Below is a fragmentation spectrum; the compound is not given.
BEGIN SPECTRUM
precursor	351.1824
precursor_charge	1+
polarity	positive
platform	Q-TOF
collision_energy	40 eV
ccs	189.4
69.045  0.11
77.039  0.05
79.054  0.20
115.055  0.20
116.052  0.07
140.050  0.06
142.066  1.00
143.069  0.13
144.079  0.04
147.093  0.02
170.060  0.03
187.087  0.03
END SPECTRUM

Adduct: [M+H]+
Neutral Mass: 350.1743
Precursor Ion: C20H23N4O2+
Fragments: 142.066 C10H8N+, 115.055 C9H7+, 79.054 C6H7+
Diagnostic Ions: 77.039 = phenyl
Formula: C20H22N4O2
Rdbe: 12
Groups: amide; alcohol; nitrile; benzene ring; pyrazole
Smiles: N#Cc1cccc(C2(C(=O)NC3CC(Cn4cccn4)CC3O)CC2)c1
